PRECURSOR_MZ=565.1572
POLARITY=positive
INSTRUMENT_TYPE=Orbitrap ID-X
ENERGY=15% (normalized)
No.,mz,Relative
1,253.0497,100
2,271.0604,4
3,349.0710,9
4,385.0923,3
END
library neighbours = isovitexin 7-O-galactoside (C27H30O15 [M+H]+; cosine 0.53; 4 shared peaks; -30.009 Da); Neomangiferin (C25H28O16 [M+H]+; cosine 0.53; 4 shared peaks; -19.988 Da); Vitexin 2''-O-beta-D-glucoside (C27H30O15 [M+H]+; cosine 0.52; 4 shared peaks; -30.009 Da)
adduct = [M+H]+
candidate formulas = C23H29FO15 (+1.6 ppm), C21H31ClFN6O5PS (+2.2 ppm), C26H28O14 (+3.6 ppm), C31H22ClFN6O2 (+4.0 ppm), C24H24N10O3S2 (+4.4 ppm); 374 CHNOPSFCl formulas within 5 ppm
formula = C26H28O14
np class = Polyketides > Polycyclic aromatic polyketides > Anthraquinones and anthrones
smiles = O=C1c2ccccc2C(=O)c2c1cc(OC1OC(COC3OCC(O)C(O)C3O)C(O)C(O)C1O)c(CO)c2O
name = Lucidin-3-O-primveroside
